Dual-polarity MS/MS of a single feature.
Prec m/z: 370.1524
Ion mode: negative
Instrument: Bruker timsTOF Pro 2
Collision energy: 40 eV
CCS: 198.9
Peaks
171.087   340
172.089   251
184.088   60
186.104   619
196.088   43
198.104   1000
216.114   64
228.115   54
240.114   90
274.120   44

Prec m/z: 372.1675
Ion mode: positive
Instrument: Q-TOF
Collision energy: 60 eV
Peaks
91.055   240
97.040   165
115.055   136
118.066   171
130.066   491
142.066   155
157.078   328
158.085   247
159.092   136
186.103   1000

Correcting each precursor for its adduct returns 371.1597 from 370.1524 as [M-H]-; 371.1602 from 372.1675 as [M+H]+.
{"formula": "C18H21N5O4", "fragments": "from the [M-H]- precursor, 240.114 C14H14N3O-; 216.114 C12H14N3O-; 198.104 C12H12N3-; 186.104 C11H12N3-; 172.089 C10H10N3-", "smiles": "Cc1noc(COCC(=O)Nc2cc(-c3ccccc3C)nn2CCO)n1", "name": "N-[1-(2-hydroxyethyl)-3-(2-methylphenyl)-1H-pyrazol-5-yl]-2-[(3-methyl-1,2,4-oxadiazol-5-yl)methoxy]acetamide"}
